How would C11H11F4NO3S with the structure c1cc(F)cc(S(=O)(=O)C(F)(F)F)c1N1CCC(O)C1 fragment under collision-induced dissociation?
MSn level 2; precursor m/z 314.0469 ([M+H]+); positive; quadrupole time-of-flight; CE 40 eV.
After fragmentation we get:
over 30%: m/z 163.079; 162.072; 124.056; 122.040
5 to 30%: m/z 137.063; 136.057; 135.048
up to 5%: m/z 296.037; 256.005; 153.060; 148.057; 110.052; 95.030
Ion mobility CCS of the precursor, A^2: 154.8
